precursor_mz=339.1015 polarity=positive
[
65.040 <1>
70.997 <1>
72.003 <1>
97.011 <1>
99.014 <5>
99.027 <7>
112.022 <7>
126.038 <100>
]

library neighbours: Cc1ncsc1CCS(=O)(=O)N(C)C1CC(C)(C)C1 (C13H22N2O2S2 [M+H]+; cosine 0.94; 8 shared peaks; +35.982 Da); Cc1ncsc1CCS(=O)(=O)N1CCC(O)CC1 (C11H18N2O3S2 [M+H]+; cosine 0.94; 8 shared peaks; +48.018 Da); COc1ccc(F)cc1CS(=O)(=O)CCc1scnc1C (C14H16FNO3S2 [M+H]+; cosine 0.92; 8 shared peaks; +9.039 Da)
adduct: [M+H]+
formula: C13H20F2N2O2S2
precursor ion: C13H21F2N2O2S2+
fragments: 126.038 C6H8NS+; 112.022 C5H6NS+; 99.014 C4H5NS+
smiles: Cc1ncsc1CCS(=O)(=O)N(C)C1CCC(F)(F)CC1
instrument: Bruker timsTOF Pro 2
collision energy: 60 eV
ccs: 177.6
